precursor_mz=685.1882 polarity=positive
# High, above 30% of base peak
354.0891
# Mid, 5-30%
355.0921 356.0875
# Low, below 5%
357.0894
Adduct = [2M+Na]+
Formula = C16H17N3O3S
Instrument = Bruker timsTOF Pro 2
Collision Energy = 20 eV
Ccs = 247.9
